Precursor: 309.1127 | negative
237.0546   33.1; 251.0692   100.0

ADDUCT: [M-H]-
NEUTRAL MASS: 310.1205
FORMULA: C19H18O4
GROUPS: phenol, benzene ring, furan
SMILES: CCOc1cc(-c2ccc(O)cc2)cc(=O)c2c(C)oc(C)c12
INSTRUMENT: Orbitrap ID-X
COLLISION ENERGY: NCE 60
